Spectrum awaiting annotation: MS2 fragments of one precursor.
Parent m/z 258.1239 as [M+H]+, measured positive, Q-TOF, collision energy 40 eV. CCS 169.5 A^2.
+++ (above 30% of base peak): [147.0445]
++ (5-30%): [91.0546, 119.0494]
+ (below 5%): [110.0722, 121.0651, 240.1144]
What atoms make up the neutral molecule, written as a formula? C14H15N3O2
Structure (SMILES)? Cc1n[nH]c(C)c1NC(=O)c1ccc2c(c1)CCO2
